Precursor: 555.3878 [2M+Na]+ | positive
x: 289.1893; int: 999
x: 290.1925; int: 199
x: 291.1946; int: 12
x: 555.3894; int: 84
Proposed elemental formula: C15H26N2O2. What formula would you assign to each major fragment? 289.1893 C15H26N2NaO2+. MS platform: Bruker timsTOF Pro 2. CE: 20/40/60 eV combined. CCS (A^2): 251.6.
